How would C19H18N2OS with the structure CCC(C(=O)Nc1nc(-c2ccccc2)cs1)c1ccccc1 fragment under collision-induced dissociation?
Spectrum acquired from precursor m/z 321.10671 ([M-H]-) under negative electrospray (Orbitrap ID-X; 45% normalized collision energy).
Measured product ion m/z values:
s (>30%): 175.03265 | m (5-30%): 71.99071 / 133.01109 / 135.05566 / 145.03989 / 174.02441 / 187.08672 / 321.10484
